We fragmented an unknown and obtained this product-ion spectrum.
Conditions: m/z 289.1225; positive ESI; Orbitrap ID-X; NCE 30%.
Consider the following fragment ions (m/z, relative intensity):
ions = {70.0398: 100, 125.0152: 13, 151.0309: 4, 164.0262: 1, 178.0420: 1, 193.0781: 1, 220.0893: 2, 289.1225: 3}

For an [M+H]+ ion, the uncharged species has mass 289.1225 - 1.0073 = 288.1152 Da.
How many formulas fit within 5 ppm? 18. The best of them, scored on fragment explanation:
C11H18FN4O2P +0.3 ppm, 98%
C12H18ClFN4O -0.3 ppm, 96%
C10H14F2N6O2 +2.1 ppm, 98%
C15H17ClN4 +3.6 ppm, 100%
The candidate C15H17ClN4 wins on explained fragment intensity; error +3.6 ppm, RDBE 9.
Peak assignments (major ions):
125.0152 C7H6Cl+, loss of C8H12N4; chlorobenzyl
70.0398 C2H4N3+, loss of C13H14ClN
Likely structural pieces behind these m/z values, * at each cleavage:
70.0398 *n1cncn1
The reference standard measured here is Myclobutanil, C15H17ClN4, CCCCC(C#N)(Cn1cncn1)c1ccc(Cl)cc1.
Class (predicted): Benzenoids > Benzene and substituted derivatives > Halobenzenes
